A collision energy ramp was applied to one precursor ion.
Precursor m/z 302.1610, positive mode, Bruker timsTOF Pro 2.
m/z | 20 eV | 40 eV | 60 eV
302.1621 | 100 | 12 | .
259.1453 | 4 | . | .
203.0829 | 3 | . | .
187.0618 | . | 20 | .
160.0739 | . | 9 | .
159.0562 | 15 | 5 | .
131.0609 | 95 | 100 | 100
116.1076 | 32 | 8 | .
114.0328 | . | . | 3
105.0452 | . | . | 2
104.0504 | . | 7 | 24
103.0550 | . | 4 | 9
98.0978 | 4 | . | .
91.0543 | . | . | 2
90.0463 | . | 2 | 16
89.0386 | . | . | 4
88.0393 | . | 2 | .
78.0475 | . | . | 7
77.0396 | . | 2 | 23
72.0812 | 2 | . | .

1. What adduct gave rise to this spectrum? [M+H]+
2. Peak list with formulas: 187.0618 C9H7N4O+; 116.1076 C6H14NO+; 104.0504 C7H6N+; 90.0463 C7H6+; 77.0396 C6H5+
3. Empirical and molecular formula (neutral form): C15H19N5O2
4. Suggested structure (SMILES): CC1(C)CN(C(=O)Cc2ccc(-n3cnnn3)cc2)CCO1
